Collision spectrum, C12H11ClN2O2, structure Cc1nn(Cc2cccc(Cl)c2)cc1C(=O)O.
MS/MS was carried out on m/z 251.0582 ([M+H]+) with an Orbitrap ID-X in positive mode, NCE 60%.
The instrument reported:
89.0382 16 C7H5+
90.0460 4 C7H6+
98.9992 7
125.0148 100 C7H6Cl+
